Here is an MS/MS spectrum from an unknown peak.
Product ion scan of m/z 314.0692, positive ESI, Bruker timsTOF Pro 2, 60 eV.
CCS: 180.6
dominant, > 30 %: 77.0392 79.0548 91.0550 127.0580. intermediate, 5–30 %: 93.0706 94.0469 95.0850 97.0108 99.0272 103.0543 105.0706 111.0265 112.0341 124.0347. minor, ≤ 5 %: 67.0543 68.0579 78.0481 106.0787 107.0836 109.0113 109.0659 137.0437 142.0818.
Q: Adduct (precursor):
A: [M+H]+
Q: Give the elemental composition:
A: C11H17F2NO3S2
Q: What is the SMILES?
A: CC(C)(C)c1ccc(S(=O)(=O)NCC(F)(F)CO)s1
